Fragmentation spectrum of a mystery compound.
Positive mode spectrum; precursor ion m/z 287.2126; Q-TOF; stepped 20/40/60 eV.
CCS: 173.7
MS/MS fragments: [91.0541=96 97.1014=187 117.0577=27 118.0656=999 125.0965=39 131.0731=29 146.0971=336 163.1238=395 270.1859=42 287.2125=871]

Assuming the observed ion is [M+H]+, M is 287.2126 - 1.0073 = 286.2053 Da.
With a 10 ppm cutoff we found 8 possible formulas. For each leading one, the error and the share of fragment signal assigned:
C18H26N2O +2.8 ppm, 100%
C8H24F2N8O +4.2 ppm, 20%
C11H23FN8 +8.2 ppm, 36%
Selected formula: C18H26N2O (error +2.8 ppm, RDBE 7).
Subformula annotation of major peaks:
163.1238 C10H15N2+, loss of C8H12O
146.0971 C10H12N+, loss of C8H15NO
118.0656 C8H8N+, loss of C10H19NO
97.1014 C7H13+, loss of C11H14N2O
91.0541 C7H7+, loss of C11H20N2O; benzyl/tropylium
Structural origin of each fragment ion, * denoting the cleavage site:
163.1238 *NCCC1CNc2ccccc21
146.0971 *CCC1CNc2ccccc21
118.0656 *C1CNc2ccccc21
97.1014 *CC1CCCCC1
The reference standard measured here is 2-cyclohexyl-N-[2-(2,3-dihydro-1H-indol-3-yl)ethyl]acetamide, C18H26N2O, O=C(CC1CCCCC1)NCCC1CNc2ccccc21.
